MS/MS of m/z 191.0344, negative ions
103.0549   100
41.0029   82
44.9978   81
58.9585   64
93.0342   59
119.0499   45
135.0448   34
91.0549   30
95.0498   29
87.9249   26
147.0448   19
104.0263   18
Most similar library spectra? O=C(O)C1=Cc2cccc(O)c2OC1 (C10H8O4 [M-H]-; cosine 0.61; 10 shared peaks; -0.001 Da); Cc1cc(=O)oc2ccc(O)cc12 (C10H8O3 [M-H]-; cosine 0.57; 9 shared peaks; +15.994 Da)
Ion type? [M-H]-
Q: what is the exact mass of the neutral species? 192.0423
Formula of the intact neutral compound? C10H8O4
What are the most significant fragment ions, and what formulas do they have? 147.0448 C9H7O2-; 135.0448 C8H7O2-; 119.0499 C8H7O-
To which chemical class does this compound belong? Coumarins and derivatives / Hydroxycoumarins
Library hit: 4-Methylesculetin
Compound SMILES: Cc1cc(=O)oc2cc(O)c(O)cc12
Which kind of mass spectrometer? Orbitrap ID-X
Energy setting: NCE 60%
